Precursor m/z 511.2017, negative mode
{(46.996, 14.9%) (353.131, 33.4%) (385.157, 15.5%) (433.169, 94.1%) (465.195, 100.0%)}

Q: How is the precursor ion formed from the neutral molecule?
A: [M+HCOO]-
Q: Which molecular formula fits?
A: C25H30N4O3S
Q: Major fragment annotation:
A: 465.195 C25H29N4O3S-; 433.169 C24H25N4O2S-; 46.996 CH3S-
Q: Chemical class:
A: Organic acids and derivatives > Carboxylic acids and derivatives > Amino acids, peptides, and analogues
Q: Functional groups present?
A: ester, amide, methoxy, secondary amine, thioether, benzene ring, imidazole
Q: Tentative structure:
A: COC(=O)C(CCSC)NC(=O)c1ccc(CNCc2cnc[nH]2)cc1-c1ccccc1C
Q: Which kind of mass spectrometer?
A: Orbitrap ID-X, MSn scans merged into one pseudo-MS2
Q: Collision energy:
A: NCE 15/20/40/60 merged
